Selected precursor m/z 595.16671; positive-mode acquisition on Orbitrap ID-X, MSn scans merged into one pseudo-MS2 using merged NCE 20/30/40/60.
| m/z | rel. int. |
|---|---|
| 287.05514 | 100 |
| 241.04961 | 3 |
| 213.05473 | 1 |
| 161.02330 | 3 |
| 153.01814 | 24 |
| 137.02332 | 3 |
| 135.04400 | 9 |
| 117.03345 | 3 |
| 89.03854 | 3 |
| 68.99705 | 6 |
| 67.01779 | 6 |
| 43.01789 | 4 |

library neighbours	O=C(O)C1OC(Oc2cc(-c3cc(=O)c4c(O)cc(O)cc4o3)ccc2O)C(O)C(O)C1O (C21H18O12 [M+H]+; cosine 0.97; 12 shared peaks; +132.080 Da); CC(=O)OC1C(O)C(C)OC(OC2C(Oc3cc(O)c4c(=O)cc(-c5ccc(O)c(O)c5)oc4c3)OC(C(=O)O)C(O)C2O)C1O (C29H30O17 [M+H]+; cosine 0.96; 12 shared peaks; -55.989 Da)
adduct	[M+H]+
neutral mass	594.1585
formula	C27H30O15
precursor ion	C27H31O15+
fragments	287.05514 C15H11O6+; 161.02330 C9H5O3+; 153.01814 C7H5O4+; 135.04400 C8H7O2+; 117.03345 C8H5O+; 68.99705 C3HO2+; 67.01779 C4H3O+; 43.01789 C2H3O+
diagnostic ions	153.01814 = flavonoid A-ring RDA ion (1,3A+)
rdbe	13
class	Flavonoid glycosides
np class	Shikimates and Phenylpropanoids > Flavonoids
smiles	CC1OC(OC2C(Oc3cc(O)c4c(=O)cc(-c5ccc(O)c(O)c5)oc4c3)OC(CO)C(O)C2O)C(O)C(O)C1O
name	Lonicerin
reported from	Cynara cardunculus, Mentha x piperita and 18 more
